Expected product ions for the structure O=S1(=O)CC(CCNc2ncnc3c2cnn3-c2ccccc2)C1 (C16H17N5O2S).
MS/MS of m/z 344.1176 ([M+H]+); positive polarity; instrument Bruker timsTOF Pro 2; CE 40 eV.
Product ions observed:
**+++ over 30%** 224.094
**++ 5 to 30%** 280.156, 264.125, 236.094, 235.099, 212.094, 197.083, 195.067, 168.056
**+ up to 5%** 278.141, 250.109, 238.109, 237.102, 210.090, 196.074, 185.083
